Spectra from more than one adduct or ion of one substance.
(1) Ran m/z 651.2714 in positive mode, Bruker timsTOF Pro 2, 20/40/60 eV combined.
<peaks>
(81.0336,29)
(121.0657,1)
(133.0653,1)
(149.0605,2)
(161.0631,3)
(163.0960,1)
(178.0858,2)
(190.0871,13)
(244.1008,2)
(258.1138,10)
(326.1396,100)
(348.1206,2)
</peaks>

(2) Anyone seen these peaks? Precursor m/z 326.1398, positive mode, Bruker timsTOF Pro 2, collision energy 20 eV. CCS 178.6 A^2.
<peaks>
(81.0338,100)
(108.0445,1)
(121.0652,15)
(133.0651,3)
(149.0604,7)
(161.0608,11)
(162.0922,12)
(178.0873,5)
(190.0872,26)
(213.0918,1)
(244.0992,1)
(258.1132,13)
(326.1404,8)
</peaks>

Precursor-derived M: 325.1321 from 651.2714 as [2M+H]+; 325.1325 from 326.1398 as [M+H]+.
{"formula": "C19H19NO4", "fragments": "from the [2M+H]+ precursor, 326.1396 C19H20NO4+, 258.1138 C15H16NO3+, 190.0871 C11H12NO2+, 81.0336 C5H5O+", "smiles": "Cc1ccc(OCC(=O)N(Cc2ccco2)Cc2ccco2)cc1"}
